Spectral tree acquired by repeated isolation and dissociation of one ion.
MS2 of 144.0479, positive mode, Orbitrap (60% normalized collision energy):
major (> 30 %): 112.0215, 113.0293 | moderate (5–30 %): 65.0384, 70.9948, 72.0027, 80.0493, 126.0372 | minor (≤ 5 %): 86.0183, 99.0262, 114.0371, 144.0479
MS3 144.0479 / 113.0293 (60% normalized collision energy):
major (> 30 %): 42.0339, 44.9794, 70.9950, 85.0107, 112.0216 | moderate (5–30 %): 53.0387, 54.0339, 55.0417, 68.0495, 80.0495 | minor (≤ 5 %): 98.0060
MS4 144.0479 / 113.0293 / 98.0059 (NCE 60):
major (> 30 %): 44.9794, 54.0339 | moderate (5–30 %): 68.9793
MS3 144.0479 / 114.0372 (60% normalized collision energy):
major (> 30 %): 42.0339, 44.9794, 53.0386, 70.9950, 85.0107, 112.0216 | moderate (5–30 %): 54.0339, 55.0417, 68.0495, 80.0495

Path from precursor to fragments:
C6H10NOS+, minus CH3O gives C5H7NS+, minus CH3 gives C4H4NS+
C6H10NOS+, minus CH2O gives C5H8NS+
- What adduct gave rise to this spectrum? [M+H-2H2O]+
- Empirical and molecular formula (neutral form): C6H13NO3S
- Title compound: Fudosteine
- Any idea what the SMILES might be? NC(CSCCCO)C(=O)O
